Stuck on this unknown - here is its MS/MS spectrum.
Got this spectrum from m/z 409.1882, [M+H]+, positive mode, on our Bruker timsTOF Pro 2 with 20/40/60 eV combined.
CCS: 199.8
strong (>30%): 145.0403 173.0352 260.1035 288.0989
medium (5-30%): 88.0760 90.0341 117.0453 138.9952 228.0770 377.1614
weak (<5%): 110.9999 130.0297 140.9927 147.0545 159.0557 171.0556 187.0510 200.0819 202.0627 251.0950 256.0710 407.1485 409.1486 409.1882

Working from [M+H]+: M = 409.1882 - 1.0073 = 408.1809 Da.
Within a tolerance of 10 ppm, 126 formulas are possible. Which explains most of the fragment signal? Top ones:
C19H25FN4O5 +0.1 ppm, 98%
C15H24N10O2S +1.2 ppm, 98%
C20H29N2O5P -1.2 ppm, 95%
C21H29ClN2O4 -1.6 ppm, 94%
C22H24N4O4 +2.9 ppm, 96%
Tie-break: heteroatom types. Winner C22H24N4O4 (+2.9 ppm, RDBE 13); runner-up C19H25FN4O5 needs more element kinds.
Consistent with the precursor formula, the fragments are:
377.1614 C21H21N4O3+, loss of methanol (CH4O)
288.0989 C14H14N3O4+, loss of C8H11N
260.1035 C13H14N3O3+, loss of C9H11NO
173.0352 C9H5N2O2+, loss of C13H20N2O2
145.0403 C8H5N2O+, loss of C14H20N2O3
Which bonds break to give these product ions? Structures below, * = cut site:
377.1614 *CCN(CC(=O)Nc1cccc(C)c1C)C(=O)c1n[nH]c(=O)c2ccccc12
288.0989 *C(=O)CN(CCOC)C(=O)c1n[nH]c(=O)c2ccccc12
260.1035 *CN(CCOC)C(=O)c1n[nH]c(=O)c2ccccc12
173.0352 *C(=O)c1n[nH]c(=O)c2ccccc12
Name: N-(2,3-dimethylphenyl)-2-[N-(2-methoxyethyl)-1-(4-oxo-3,4-dihydrophthalazin-1-yl)formamido]acetamide; Formula: C22H24N4O4; SMILES: COCCN(CC(=O)Nc1cccc(C)c1C)C(=O)c1n[nH]c(=O)c2ccccc12
